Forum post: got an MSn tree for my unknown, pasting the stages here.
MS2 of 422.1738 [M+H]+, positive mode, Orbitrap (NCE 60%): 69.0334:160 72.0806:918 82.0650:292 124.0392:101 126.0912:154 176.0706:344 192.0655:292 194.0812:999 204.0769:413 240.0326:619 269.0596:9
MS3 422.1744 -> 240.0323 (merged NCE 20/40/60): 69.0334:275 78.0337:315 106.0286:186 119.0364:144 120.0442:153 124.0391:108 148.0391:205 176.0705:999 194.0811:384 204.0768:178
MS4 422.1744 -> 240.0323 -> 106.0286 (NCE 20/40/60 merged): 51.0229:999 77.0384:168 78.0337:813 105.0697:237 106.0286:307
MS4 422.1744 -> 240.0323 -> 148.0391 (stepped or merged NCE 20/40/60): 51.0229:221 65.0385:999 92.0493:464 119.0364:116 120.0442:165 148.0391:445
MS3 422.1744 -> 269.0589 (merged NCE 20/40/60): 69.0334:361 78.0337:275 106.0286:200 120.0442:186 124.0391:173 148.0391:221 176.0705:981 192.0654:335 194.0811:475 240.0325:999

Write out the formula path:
C20H28N3O5S+ -(C10H18N2O)-> C10H10NO4S+ -(C4H6O3S)-> C6H4NO+
C20H28N3O5S+ -(C10H18N2O)-> C10H10NO4S+ -(C2H4O2S)-> C8H6NO2+
C20H28N3O5S+ -(C9H15NO)-> C11H13N2O4S+
formula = C20H27N3O5S
smiles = CCC1Oc2ccc(S(=O)(=O)N3CCC(C(=O)N4CCCC4)CC3)cc2NC1=O
name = 2-ETHYL-6-{[4-(PYRROLIDINE-1-CARBONYL)PIPERIDIN-1-YL]SULFONYL}-3,4-DIHYDRO-2H-1,4-BENZOXAZIN-3-ONE
